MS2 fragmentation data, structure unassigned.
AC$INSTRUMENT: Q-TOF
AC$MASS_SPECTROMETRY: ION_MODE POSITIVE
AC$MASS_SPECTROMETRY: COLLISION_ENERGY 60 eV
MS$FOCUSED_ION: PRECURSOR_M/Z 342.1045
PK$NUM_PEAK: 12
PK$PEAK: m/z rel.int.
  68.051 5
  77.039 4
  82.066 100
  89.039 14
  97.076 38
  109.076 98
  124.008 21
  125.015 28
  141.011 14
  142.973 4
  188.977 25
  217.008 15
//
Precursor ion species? [M+H]+
Neutral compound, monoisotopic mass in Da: 341.0965
Which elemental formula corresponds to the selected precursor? C15H21ClN3O2S+
Key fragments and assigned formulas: 217.008 C9H10ClO2S+, 188.977 C7H6ClO2S+, 142.973 C6H4ClS+, 125.015 C7H6Cl+, 124.008 C7H5Cl+, 109.076 C6H9N2+, 97.076 C5H9N2+, 89.039 C7H5+
Note: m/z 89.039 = C7H5+
If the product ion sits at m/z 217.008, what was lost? C6H11N3
Telltale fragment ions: 125.015 = chlorobenzyl, 77.039 = phenyl
Based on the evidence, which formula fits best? C15H20ClN3O2S
Unsaturation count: 7
Functional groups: secondary amine; benzene ring; pyrazole; aryl chloride
Structure, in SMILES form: CCS(=O)(=O)c1cc(Cl)cc(CNCc2c(C)n[nH]c2C)c1
